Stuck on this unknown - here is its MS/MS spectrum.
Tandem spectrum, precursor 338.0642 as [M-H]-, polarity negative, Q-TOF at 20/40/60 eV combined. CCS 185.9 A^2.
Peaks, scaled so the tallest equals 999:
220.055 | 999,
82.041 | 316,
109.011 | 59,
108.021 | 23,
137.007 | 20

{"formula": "C14H17N3O3S2", "smiles": "O=C(CCc1ccsc1)Nc1ccnn1C1CCS(=O)(=O)C1"}
